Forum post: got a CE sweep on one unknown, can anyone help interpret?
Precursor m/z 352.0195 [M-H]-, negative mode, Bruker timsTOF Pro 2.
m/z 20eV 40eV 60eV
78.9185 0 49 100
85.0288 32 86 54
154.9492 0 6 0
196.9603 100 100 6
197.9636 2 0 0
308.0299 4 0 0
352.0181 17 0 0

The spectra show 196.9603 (C8H6BrO-) as the strongest signal at low energy, with 78.9185 (Br-) taking its place at high energy.
1. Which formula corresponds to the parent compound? C15H16BrNO4
2. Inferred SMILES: O=C(O)C1(C(=O)N2CCOC(c3ccc(Br)cc3)C2)CC1
